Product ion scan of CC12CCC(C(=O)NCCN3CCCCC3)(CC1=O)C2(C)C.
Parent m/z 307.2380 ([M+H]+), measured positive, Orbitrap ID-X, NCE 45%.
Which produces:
222.1487 999
194.1533 151
86.0959 143
307.2383 143
